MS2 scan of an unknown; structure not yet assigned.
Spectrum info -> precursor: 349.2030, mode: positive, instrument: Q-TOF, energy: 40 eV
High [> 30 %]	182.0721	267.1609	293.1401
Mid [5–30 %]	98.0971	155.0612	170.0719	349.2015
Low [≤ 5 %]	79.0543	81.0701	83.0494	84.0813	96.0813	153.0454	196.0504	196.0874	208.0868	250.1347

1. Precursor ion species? [M+H]+
2. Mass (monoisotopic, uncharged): 348.1950
3. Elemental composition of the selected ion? C21H25N4O+
4. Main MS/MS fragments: 293.1401 C17H17N4O+, 267.1609 C16H19N4+, 250.1347 C16H16N3+, 182.0721 C11H8N3+, 170.0719 C10H8N3+, 155.0612 C10H7N2+, 98.0971 C6H12N+
5. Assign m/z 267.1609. C16H19N4+
6. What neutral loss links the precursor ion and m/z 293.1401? C4H8
7. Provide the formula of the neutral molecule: C21H24N4O
8. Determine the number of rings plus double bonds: 12
9. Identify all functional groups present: amide; aniline nitrogen; nitrile; benzene ring; pyridine; piperidine
10. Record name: 2-({[1-(2-cyclopropylacetyl)piperidin-3-yl]methyl}amino)quinoline-3-carbonitrile
11. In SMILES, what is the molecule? N#Cc1cc2ccccc2nc1NCC1CCCN(C(=O)CC2CC2)C1
